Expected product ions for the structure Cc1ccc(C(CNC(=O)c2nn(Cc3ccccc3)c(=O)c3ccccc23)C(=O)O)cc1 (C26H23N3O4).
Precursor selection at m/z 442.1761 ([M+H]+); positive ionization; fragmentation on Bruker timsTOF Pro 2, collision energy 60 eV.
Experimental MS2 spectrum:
**high [>30%]** 91.0548 [C7H7+], 130.0294 [C8H4NO+]
**mid [5-30%]** 102.0341, 115.0548 [C9H7+], 117.0703 [C9H9+], 178.0775
**low [<5%]** 235.0879 [C15H11N2O+]
